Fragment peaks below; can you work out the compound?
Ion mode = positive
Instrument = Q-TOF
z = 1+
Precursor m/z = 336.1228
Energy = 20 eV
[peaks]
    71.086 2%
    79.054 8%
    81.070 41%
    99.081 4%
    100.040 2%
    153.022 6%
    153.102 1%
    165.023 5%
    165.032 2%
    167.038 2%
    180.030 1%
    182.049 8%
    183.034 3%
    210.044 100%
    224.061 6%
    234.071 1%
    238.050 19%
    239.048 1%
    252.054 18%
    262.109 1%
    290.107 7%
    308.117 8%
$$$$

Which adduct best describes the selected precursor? [M+H]+. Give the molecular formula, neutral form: C15H18ClN5O2. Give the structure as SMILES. CC1(C)CC(NC(=O)Cn2nnc(-c3ccc(Cl)cc3)n2)CO1.
